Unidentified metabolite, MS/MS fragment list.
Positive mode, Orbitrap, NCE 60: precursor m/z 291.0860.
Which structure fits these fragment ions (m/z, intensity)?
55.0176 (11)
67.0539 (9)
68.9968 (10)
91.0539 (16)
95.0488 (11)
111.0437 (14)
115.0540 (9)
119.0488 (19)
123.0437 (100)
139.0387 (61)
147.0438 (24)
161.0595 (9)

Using [M+H]+, the arithmetic 291.0860 - 1.0073 gives 290.0787 Da for M.
Searched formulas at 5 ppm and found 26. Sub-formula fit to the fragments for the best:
C13H16F2O3S -0.3 ppm, 100%
C15H14O6 -1.1 ppm, 100%
C9H15N4O5P +2.5 ppm, 100%
Rather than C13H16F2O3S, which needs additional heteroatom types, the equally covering C15H14O6 is selected (-1.1 ppm, RDBE 9).
My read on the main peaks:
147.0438 C9H7O2+, loss of C6H8O4
139.0387 C7H7O3+, loss of C8H8O3
123.0437 C7H7O2+, loss of C8H8O4
119.0488 C8H7O+, loss of C7H8O5
91.0539 C7H7+, loss of C8H8O6; benzyl/tropylium
NPClassifier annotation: Shikimates and Phenylpropanoids / Flavonoids / Flavan-3-ols
Organisms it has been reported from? Camellia sinensis, Vitis vinifera, Malus pumila, Malus domestica, among others
The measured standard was (+)-catechin (C15H14O6), SMILES Oc1cc(O)c2c(c1)OC(c1ccc(O)c(O)c1)C(O)C2.
